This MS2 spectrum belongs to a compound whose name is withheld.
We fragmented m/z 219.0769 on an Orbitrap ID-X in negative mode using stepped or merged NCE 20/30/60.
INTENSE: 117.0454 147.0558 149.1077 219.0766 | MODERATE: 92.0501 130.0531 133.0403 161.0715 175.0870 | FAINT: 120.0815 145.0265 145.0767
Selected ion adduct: [M-H]-
If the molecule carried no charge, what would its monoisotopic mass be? 220.0848
Ion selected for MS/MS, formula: C11H11N2O3-
Main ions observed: 175.0870 C10H11N2O-; 147.0558 C8H7N2O-; 117.0454 C7H5N2-
Assign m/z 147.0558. C8H7N2O-
So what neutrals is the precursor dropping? CO2 (carbon dioxide) to 175.0870
Composition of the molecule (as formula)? C11H12N2O3
RDBE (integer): 7
Functional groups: carboxylic acid, benzene ring, imidazole
Deduced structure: C(=O)(O)Cn1c(=O)n(CC)c2ccccc21
